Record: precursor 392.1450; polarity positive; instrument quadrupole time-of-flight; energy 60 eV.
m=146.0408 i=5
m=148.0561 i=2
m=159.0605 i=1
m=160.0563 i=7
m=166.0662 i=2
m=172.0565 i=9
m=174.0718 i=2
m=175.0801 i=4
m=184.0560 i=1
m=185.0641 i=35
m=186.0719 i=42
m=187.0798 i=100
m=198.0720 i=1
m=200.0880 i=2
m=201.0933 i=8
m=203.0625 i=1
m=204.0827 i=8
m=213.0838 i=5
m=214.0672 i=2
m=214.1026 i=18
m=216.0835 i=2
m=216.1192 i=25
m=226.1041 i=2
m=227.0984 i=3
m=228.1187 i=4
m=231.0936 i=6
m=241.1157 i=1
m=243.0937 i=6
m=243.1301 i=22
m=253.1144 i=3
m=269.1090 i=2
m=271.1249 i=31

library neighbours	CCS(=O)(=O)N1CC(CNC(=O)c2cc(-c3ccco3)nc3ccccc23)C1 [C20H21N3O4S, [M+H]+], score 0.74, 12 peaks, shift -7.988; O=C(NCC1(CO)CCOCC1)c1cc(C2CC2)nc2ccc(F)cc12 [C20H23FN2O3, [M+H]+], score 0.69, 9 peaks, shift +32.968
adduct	[M+H]+
candidate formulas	C19H22FN3O3S (+2.9 ppm), C13H25Cl2F2N5O2 (+6.1 ppm), C14H26ClF3N3O2P (-6.7 ppm); 120 CHNOPSFCl formulas within 10 ppm
formula	C19H22FN3O3S
fragments	271.1249 C16H16FN2O+, 243.1301 C15H16FN2+, 243.0937 C14H12FN2O+, 231.0936 C13H12FN2O+, 186.0719 C12H9FN+, 172.0565 C11H7FN+, 160.0563 C10H7FN+, 146.0408 C9H5FN+
smiles	CCS(=O)(=O)N1CC(CNC(=O)c2cc(C3CC3)nc3ccc(F)cc23)C1
